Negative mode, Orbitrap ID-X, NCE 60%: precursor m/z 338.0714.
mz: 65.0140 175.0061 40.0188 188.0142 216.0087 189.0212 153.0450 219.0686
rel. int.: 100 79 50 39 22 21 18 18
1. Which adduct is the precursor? [M-H]-
2. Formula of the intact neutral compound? C15H15ClFN3O3
3. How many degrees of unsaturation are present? 9
4. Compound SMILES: CCCN(Cc1c(F)cccc1Cl)C(=O)c1cc(C(=O)O)[nH]n1
